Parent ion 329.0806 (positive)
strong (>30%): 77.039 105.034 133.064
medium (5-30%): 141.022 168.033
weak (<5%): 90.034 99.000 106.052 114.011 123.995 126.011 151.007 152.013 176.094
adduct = [M+H]+
candidate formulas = C16H13ClN4O2 (+1.9 ppm), C10H14F2N2O8 (+4.6 ppm), C9H15F3N6S2 (-5.6 ppm), C9H17F5N2OS2 (+9.4 ppm); 91 CHNOPSFCl formulas within 10 ppm
formula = C16H13ClN4O2
fragments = 168.033 C7H7ClN3+, 105.034 C7H5O+, 90.034 C6H4N+, 77.039 C6H5+
smiles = O=C(CNC(=O)c1ccccc1)Nc1n[nH]c2c(Cl)cccc12
name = N-(7-chloro-1H-indazol-3-yl)-2-(phenylformamido)acetamide
instrument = Bruker timsTOF Pro 2
collision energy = 60 eV
ccs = 176.8
